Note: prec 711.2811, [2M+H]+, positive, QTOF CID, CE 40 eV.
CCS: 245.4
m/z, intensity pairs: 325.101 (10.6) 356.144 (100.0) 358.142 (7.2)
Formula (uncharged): C16H22FN3O3S. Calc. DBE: 7.
